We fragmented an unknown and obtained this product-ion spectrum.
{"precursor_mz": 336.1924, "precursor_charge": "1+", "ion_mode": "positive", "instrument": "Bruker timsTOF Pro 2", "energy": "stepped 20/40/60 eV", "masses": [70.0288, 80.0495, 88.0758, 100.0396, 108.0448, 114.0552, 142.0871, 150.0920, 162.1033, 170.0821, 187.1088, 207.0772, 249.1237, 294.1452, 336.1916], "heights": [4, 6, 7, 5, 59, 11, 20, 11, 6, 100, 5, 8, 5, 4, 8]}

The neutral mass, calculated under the [M+H]+ assumption, is 336.1924 - 1.0073 = 335.1851 Da.
My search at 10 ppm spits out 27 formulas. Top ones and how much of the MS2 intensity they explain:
C10H25N9O2S -0.2 ppm, 98%
C17H25N3O4 +1.8 ppm, 100%
C11H26N7O3P +4.9 ppm, 94%
C10H22FN9O3 +6.4 ppm, 94%
C17H25N3O4 (+1.8 ppm, RDBE 7) gives the best fit to the product ions.
Given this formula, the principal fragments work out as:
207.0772 C10H11N2O3+, loss of C7H15NO
170.0821 C8H12NO3+, loss of C9H14N2O
150.0920 C9H12NO+, loss of C8H14N2O3
142.0871 C7H12NO2+, loss of C10H14N2O2
114.0552 C5H8NO2+, loss of C12H18N2O2
108.0448 C6H6NO+, loss of C11H20N2O3
88.0758 C4H10NO+, loss of C13H16N2O3
Possible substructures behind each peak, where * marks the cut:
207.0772 *Oc1ccc(CNC(=O)CCC(*)=O)cn1
170.0821 *C(=O)CCC(=O)N1CCOCC1
150.0920 *Cc1ccc(OC(C)C)nc1
142.0871 *CCC(=O)N1CCOCC1
Structure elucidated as CC(C)Oc1ccc(CNC(=O)CCC(=O)N2CCOCC2)cn1; its formula is C17H25N3O4.
